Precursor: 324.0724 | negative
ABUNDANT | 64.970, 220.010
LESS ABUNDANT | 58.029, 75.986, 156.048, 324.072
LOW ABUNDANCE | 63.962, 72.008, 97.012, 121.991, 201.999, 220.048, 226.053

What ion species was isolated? [M-H]-
What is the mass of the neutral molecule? 325.0806
Write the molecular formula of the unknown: C15H19NO3S2
Unsaturation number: 7
Candidate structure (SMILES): Cc1ccsc1C(O)CNS(=O)(=O)CCc1ccccc1
MS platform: Orbitrap ID-X
Which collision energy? 15% (normalized)
